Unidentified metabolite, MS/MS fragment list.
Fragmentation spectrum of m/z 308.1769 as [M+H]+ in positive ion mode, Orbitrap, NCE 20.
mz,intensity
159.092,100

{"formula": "C19H21N3O", "smiles": "CCn1nc(CNC(=O)c2cc(C)cc(C)c2)c2ccccc21", "name": "N-[(1-ethyl-1H-indazol-3-yl)methyl]-3,5-dimethylbenzamide"}
